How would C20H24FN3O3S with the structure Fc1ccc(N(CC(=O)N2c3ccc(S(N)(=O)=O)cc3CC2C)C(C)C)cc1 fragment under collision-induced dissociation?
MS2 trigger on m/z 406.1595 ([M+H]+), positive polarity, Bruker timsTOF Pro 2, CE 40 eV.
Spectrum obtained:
124.0565|1.00 [C7H7FN+] 166.1036|0.32 [C10H13FN+] 213.0704|0.06
Collision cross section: 203.6
